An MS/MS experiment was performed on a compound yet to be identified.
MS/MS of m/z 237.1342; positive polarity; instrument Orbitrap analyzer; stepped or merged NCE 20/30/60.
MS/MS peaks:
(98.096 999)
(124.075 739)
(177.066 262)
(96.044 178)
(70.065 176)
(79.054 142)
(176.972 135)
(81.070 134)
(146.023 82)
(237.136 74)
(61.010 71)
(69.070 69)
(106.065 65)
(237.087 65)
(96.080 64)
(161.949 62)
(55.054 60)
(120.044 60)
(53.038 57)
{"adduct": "[M+H-H2O]+", "neutral_mass": "254.1379", "precursor_ion": "C11H17N4O2+", "fragments": "124.075 C7H10NO+; 98.096 C6H12N+; 96.044 C5H6NO+", "formula": "C11H18N4O3", "smiles": "Cc1nc(CNC(=O)N2CCCC(C)(O)C2)no1"}
